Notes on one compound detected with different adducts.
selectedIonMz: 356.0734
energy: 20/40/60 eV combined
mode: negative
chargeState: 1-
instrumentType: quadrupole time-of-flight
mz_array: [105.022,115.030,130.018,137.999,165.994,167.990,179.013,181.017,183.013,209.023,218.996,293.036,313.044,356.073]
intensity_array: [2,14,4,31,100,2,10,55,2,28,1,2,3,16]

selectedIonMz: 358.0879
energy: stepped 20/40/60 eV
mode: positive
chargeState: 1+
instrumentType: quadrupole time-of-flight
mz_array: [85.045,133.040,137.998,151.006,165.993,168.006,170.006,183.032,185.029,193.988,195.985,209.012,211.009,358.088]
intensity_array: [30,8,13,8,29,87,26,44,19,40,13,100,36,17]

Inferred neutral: 357.0807 from 356.0734 as [M-H]-, 357.0806 from 358.0879 as [M+H]+
State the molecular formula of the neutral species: C14H14ClF2N5O2
Give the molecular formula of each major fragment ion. from the [M-H]- precursor, 209.023 C8H6ClN4O-; 179.013 C7H4ClN4-
Structural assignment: COc1cc(-n2cnnn2)c(Cl)cc1C(=O)NC1CCCC1(F)F
Q: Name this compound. 5-chloro-N-(2,2-difluorocyclopentyl)-2-methoxy-4-(1H-1,2,3,4-tetrazol-1-yl)benzamide
